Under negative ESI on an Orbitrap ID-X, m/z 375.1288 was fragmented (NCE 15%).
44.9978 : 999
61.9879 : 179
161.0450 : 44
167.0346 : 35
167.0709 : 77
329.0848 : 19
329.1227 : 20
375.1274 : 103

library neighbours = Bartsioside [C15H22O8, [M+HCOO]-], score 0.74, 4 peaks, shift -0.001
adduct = [M+HCOO]-
formula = C15H22O8
class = Organic oxygen compounds > Organooxygen compounds > Carbohydrates and carbohydrate conjugates
np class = Shikimates and Phenylpropanoids > Phenylethanoids (C6-C2)
groups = alcohol; methoxy; glycoside; benzene ring
name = Homovanillyl alcohol 4-O-glucoside
smiles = OC1C(O)C(CO)OC(Oc2ccc(CCO)cc2OC)C1O
reported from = Saussurea medusa
